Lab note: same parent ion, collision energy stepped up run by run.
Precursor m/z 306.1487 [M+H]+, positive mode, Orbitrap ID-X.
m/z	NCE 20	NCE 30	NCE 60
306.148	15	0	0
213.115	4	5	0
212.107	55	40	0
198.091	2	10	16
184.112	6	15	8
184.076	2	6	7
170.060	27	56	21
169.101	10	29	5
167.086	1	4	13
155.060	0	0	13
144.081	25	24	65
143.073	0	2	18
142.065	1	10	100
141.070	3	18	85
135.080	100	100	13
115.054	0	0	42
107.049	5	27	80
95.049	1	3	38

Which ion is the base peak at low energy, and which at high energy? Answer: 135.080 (C9H11O+) and 142.065 (C10H8N+), respectively.
Formula: C20H19NO2
Smiles: CCC(Oc1ccccc1)C(=O)Nc1cccc2ccccc12
Name: N-(1-naphthyl)-2-phenoxybutanamide
